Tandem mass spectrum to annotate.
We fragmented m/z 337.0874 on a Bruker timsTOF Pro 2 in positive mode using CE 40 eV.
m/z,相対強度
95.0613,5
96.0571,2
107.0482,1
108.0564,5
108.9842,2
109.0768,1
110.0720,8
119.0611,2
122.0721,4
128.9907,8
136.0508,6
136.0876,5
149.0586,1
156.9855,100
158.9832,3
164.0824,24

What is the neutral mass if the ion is [M+H]+? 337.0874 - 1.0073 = 336.0801 Da.
Elemental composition C15H14ClFN4O2 (+3.5 ppm, RDBE 10), picked from 103 formulas within 10 ppm.
The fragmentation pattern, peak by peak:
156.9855 C7H3ClFO+, loss of C8H12N4O
136.0508 C6H6N3O+, loss of C9H9ClFNO
128.9907 C6H3ClF+, loss of C9H12N4O2
Assign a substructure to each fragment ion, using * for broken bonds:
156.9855 *C(=O)c1c(F)cccc1Cl
136.0508 *CN(C(*)=O)c1cnn(C)c1
128.9907 *c1c(F)cccc1Cl
Confirmed: C1(=O)C(NC(=O)c2c(F)cccc2Cl)CCN1c1cnn(C)c1 (C15H14ClFN4O2).
